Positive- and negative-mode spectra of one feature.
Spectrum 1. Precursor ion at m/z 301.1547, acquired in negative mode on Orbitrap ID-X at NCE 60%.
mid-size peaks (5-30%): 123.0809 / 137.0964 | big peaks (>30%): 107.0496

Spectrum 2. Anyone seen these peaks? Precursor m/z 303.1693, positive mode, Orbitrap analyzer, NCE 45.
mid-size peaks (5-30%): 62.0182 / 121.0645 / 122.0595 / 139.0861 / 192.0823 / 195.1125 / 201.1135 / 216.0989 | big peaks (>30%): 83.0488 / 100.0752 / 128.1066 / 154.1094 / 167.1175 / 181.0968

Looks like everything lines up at 302.1620 from 301.1547 as [M-H]-; 302.1620 from 303.1693 as [M+H]+ neutral.
{"formula": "C17H22N2O3", "fragments": "from the [M+H]+ precursor, 181.0968 C9H13N2O2+, 167.1175 C9H15N2O+, 154.1094 C8H14N2O+, 139.0861 C7H11N2O+, 83.0488 C5H7O+", "smiles": "Cc1ccccc1OCC(=O)NN=C1CC(=O)CC(C)(C)C1"}
